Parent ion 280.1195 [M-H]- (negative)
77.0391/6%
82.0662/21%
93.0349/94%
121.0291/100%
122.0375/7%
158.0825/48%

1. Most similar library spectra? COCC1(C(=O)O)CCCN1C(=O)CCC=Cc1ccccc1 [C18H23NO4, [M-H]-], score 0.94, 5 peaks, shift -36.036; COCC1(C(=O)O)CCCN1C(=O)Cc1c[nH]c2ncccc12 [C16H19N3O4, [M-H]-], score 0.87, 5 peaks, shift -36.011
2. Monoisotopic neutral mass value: 281.1263
3. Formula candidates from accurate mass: C15H23NS2 (-1.5 ppm), C14H19NO5 (+1.6 ppm), C11H20FNO6 (-2.5 ppm), C7H17ClFN9 (-4.2 ppm), C8H20N5O4P (+5.3 ppm); 15 CHNOPSFCl formulas within 10 ppm
4. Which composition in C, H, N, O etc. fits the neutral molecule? C14H19NO5
5. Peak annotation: 158.0825 C7H12NO3-, 121.0291 C7H5O2-, 93.0349 C6H5O-
6. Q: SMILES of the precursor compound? COCC1(C(=O)O)CCCN1C(=O)CCc1ccco1
7. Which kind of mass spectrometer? Bruker timsTOF Pro 2
8. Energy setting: 40 eV
9. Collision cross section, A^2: 165.8
